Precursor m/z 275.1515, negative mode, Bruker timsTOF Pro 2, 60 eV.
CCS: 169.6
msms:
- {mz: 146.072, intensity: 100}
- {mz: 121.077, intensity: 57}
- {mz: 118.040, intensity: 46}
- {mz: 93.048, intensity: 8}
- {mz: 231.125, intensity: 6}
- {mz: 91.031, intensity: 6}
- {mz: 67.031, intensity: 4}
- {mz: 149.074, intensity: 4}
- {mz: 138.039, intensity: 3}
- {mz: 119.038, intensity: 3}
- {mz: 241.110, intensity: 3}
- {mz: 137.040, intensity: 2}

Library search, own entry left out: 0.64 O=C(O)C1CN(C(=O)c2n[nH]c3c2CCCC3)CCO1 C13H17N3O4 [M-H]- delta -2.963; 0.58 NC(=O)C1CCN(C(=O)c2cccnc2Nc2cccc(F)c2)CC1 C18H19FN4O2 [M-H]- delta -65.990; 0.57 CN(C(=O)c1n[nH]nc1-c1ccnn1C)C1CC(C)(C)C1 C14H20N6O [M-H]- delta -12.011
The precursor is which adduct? [M-H]-
Neutral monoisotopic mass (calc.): 276.1586
Formula: C14H20N4O2
Write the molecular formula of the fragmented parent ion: C14H19N4O2-
What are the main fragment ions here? 231.125 C12H15N4O-; 146.072 C8H8N3-; 121.077 C7H9N2-; 118.040 C6H4N3-; 93.048 C5H5N2-
Suggested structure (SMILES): CC1(C)C(=O)NCCN1C(=O)c1[nH]nc2c1CCCC2
